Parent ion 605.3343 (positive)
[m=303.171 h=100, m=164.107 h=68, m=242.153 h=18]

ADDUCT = [2M+H]+
NEUTRAL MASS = 302.1630
FORMULA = C17H22N2O3
SMILES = COc1cccc(C2(NC(=O)C3CCN(C)C(=O)C3)CC2)c1
INSTRUMENT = Bruker timsTOF Pro 2
COLLISION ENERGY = 40 eV
CCS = 230.9
